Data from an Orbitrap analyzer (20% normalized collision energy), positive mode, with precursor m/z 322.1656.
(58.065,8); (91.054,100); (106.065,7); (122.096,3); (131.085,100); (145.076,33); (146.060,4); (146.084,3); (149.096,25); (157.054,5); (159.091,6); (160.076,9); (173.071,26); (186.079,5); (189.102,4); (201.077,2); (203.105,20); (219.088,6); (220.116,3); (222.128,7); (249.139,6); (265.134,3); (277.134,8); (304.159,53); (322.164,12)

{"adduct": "[M+H]+", "candidate_formulas": "C10H23N7O3S (0.0 ppm), C18H27NS2 (-0.5 ppm), C18H19N5O (-2.0 ppm), C13H19F4N5 (+2.1 ppm), C15H28FNOS2 (-4.1 ppm); 12 CHNOPSFCl formulas within 5 ppm", "formula": "C18H19N5O", "rdbe": "12", "smiles": "Cc1ccc(NC(=O)c2nnn(Cc3ccccc3)c2N)cc1C"}
